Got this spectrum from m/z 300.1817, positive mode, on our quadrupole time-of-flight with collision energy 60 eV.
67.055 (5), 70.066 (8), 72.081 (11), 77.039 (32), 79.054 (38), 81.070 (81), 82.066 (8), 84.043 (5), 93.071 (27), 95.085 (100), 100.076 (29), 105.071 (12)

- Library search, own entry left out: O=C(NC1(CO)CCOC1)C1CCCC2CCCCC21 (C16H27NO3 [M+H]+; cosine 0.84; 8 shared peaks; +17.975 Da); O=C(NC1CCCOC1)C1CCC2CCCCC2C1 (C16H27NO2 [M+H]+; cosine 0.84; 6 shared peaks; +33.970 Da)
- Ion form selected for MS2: [M+H]+
- Mass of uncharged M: 299.1733
- Formulas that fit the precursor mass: C15H25NO5 (+3.8 ppm), C13H27F2NO2S (+4.6 ppm), C9H26N5O4P (+7.3 ppm), C10H23F2N5O3 (-8.3 ppm), C8H22FN7O4 (+9.0 ppm); 17 CHNOPSFCl formulas within 10 ppm
- Formula: C15H25NO5
- Assigned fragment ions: 95.085 C7H11+; 81.070 C6H9+; 79.054 C6H7+
- Which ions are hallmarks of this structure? 100.076 = methylene-morpholinium
- Candidate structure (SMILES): COC1CCCC(CC(=O)N2CC(C)OC(C(=O)O)C2)C1
- Substance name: rac-(2R,6R)-4-[2-(3-methoxycyclohexyl)acetyl]-6-methylmorpholine-2-carboxylic acid
